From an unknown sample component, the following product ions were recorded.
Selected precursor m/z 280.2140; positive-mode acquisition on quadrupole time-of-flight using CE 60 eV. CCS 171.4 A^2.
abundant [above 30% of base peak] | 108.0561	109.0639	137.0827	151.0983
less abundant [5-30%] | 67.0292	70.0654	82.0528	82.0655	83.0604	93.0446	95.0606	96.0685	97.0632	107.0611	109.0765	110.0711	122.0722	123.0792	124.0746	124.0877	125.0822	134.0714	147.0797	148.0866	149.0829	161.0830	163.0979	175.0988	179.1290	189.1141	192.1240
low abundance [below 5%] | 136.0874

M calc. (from [M+H]+): 280.2140 - 1.0073 = 279.2067 Da
Entry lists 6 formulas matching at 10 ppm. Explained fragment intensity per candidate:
C14H25N5O +2.9 ppm, 90%
C12H30N3O2P -3.0 ppm, 5%
C13H29NO5 +7.7 ppm, 34%
Evidence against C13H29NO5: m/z 95.0606 is matched only by C5H7N2+ from C14H25N5O.
Most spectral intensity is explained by C14H25N5O; it sits at +2.9 ppm with RDBE 5.
With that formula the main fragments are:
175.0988 C9H11N4+, loss of C5H15NO
151.0983 C7H11N4+, loss of C7H15NO
149.0829 C7H9N4+, loss of C7H17NO
137.0827 C6H9N4+, loss of C8H17NO
124.0746 C7H10NO+, loss of C7H16N4
110.0711 C5H8N3+, loss of C9H18N2O
109.0639 C7H9O+, loss of C7H17N5
108.0561 C5H6N3+, loss of C9H20N2O
95.0606 C5H7N2+, loss of C9H19N3O
Answer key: 4-[3-ethyl-4-(2-methoxyethyl)piperazin-1-yl]-6-methylpyrimidin-2-amine (C14H25N5O); SMILES CCC1CN(c2cc(C)nc(N)n2)CCN1CCOC
